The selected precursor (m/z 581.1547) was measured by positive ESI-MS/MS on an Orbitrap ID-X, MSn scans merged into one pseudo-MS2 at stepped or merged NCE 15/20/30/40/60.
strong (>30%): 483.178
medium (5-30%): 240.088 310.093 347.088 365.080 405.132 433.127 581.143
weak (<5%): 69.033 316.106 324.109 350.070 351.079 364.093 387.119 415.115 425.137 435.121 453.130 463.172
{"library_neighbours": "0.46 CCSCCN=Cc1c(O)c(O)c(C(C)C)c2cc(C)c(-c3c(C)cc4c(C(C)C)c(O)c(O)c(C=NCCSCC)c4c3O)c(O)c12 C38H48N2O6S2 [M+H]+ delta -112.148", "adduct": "[M+H]+", "formula": "C23H26FN6O9P", "fragments": "483.178 C23H24FN6O5+, 463.172 C23H23N6O5+, 69.033 C4H5O+", "class": "Aniline and substituted anilines", "smiles": "COc1cc(Nc2ncc(F)c(Nc3ccc4c(n3)N(COP(=O)(O)O)C(=O)C(C)(C)O4)n2)cc(OC)c1OC", "name": "Fostamatinib"}
